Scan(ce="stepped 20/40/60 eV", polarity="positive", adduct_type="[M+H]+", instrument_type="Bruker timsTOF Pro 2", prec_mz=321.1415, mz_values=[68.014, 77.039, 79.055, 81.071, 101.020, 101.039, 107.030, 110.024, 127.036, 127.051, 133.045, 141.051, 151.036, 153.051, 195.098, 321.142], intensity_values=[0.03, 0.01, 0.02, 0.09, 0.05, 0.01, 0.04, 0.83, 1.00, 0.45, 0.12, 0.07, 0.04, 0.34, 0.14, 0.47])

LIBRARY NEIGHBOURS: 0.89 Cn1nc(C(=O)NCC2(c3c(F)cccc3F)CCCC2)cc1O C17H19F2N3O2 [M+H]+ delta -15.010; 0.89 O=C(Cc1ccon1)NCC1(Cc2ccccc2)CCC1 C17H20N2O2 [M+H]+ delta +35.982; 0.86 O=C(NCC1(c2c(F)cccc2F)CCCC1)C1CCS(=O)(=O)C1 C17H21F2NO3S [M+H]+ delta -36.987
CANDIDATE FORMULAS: C12H16N8O3 (-1.0 ppm), C11H24Cl2F2N4 (-1.2 ppm), C14H19F3N2O3 (-1.7 ppm), C17H18F2N2O2 (+1.8 ppm); 44 CHNOPSFCl formulas within 10 ppm
FORMULA: C17H18F2N2O2
FRAGMENTS: 195.098 C12H13F2+, 153.051 C9H7F2+, 127.051 C5H7N2O2+, 127.036 C7H5F2+, 110.024 C5H4NO2+
SMILES: n1coc(C)c1C(=O)NCC1(c2cccc(F)c2F)CCCC1
